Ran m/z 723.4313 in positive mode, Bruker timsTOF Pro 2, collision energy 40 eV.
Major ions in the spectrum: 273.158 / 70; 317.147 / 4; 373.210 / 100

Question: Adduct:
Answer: [2M+Na]+
Question: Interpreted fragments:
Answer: 373.210 C19H30N2NaO4+, 317.147 C15H22N2NaO4+, 273.158 C14H22N2NaO2+
Question: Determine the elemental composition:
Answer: C19H30N2O4
Question: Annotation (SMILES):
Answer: C1CCCC(CNC(=O)c2ccc(C)o2)(NC(=O)OC(C)(C)C)CC1
